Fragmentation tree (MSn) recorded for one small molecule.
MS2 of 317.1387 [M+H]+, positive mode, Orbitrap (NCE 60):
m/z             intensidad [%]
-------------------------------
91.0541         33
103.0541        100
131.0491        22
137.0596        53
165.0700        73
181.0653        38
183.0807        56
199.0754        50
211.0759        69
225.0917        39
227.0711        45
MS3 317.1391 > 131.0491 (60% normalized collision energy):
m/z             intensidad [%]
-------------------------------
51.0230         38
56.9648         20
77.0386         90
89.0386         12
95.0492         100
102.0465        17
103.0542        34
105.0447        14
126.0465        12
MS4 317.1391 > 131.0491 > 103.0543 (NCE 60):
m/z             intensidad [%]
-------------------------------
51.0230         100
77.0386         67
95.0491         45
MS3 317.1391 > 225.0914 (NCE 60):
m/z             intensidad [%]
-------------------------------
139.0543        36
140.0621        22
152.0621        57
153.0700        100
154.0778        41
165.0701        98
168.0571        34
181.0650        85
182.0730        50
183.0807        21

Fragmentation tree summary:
C18H21O5+ -(C9H14O4)-> C9H7O+ -(CO)-> C8H7+
C18H21O5+ -(C3H8O3)-> C15H13O2+
Question: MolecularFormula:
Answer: C18H20O5
Question: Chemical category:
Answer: Phenylpropanoids and polyketides / Stilbenes
Question: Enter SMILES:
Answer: COc1ccc(C=Cc2cc(OC)c(OC)c(OC)c2)cc1O
Question: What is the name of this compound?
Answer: Combretastatin A4
